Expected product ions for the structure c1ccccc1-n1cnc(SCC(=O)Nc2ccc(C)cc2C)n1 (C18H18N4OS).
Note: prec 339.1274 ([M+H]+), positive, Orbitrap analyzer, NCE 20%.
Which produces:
178.0432:3;190.0432:25;208.0538:11;218.0381:100;321.1164:11;339.1268:18
